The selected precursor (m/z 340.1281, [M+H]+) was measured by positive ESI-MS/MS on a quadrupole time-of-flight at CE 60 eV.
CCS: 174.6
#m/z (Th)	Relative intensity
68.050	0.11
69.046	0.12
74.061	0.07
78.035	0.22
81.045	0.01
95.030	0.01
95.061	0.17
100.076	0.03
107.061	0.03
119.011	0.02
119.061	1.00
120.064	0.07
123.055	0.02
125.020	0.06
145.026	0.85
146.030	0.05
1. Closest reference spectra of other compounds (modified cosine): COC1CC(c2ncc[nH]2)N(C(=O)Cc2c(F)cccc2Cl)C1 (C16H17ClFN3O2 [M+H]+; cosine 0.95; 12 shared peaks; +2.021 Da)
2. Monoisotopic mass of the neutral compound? 339.1195
3. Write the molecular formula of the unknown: C16H16F3N3O2
4. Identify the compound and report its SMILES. COC1CC(c2ncc[nH]2)N(C(=O)Cc2cc(F)c(F)cc2F)C1
